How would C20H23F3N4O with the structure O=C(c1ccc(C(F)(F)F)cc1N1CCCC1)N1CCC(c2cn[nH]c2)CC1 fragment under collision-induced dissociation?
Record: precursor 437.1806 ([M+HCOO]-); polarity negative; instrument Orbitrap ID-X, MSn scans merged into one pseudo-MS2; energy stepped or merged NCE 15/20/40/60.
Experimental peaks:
(44.9978 1000), (112.9852 200), (391.1754 160), (68.9957 101), (93.0456 86), (369.1431 53), (301.1555 39)
